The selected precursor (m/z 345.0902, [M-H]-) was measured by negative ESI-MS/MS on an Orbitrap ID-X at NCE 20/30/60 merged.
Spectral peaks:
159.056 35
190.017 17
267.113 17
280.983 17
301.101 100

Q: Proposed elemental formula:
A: C17H18N2O4S
Q: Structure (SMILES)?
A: O=C(O)Cc1cccc(C(=O)Nc2ncc(CC3CCCO3)s2)c1
